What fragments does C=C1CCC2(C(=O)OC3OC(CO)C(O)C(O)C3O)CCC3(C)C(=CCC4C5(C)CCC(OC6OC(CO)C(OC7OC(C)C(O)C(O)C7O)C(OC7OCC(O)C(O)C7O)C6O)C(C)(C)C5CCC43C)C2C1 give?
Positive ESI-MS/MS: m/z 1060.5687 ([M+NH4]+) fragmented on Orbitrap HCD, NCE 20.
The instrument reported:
mz:71.0489; ab:10; id:C4H7O+ | mz:85.0281; ab:51; id:C4H5O2+ | mz:97.0282; ab:13; id:C5H5O2+ | mz:111.0441; ab:13; id:C6H7O2+ | mz:115.0387; ab:29; id:C5H7O3+ | mz:127.0389; ab:10; id:C6H7O3+ | mz:129.0544; ab:83; id:C6H9O3+ | mz:147.0651; ab:56; id:C6H11O4+ | mz:163.0600; ab:12; id:C6H11O5+ | mz:191.1795; ab:14 | mz:225.0761; ab:28 | mz:243.0864; ab:34 | mz:255.0855; ab:11 | mz:259.0813; ab:13 | mz:261.0972; ab:14 | mz:273.0970; ab:26 | mz:279.1077; ab:100 | mz:295.1036; ab:15 | mz:309.1183; ab:41; id:C12H21O9+ | mz:423.3262; ab:54
